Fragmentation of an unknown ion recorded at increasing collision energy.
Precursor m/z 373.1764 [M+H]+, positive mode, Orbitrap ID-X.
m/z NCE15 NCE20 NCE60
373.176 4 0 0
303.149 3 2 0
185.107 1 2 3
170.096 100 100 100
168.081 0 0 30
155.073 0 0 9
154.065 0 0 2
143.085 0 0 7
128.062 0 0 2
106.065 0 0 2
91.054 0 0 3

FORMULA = C21H20N6O
SMILES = O=C(NC1CCCc2c1[nH]c1ccccc21)C(c1ccccc1)n1cnnn1
